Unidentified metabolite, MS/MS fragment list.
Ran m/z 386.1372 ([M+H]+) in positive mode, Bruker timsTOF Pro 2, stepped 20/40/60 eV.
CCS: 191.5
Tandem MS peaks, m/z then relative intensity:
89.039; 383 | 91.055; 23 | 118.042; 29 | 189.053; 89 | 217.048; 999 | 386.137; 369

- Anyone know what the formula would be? C22H18F3NO2
- State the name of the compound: N-{[1,1'-biphenyl]-2-yl}-4-[(2,2,2-trifluoroethoxy)methyl]benzamide
- Write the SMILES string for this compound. O=C(Nc1ccccc1-c1ccccc1)c1ccc(COCC(F)(F)F)cc1
